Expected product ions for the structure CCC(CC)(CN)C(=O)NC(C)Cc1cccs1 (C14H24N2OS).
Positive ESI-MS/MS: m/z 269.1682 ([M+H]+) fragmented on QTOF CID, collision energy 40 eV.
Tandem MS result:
**+++ over 30%** 97.0116,125.0427
**++ 5 to 30%** 100.1132,91.0552
**+ up to 5%** 142.0691
CCS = 163.1
